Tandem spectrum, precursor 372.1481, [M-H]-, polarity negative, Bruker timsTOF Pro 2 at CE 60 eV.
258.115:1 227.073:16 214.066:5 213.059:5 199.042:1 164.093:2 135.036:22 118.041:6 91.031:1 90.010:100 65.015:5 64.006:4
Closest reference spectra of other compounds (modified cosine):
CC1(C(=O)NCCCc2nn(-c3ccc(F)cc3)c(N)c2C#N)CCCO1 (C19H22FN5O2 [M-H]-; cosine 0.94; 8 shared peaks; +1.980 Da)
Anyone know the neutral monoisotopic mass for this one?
373.1550
Formula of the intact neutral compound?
C18H20FN5O3
Equivalents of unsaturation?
11
Structure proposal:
N#Cc1c(CCCNC(=O)C2COCCO2)nn(-c2ccc(F)cc2)c1N
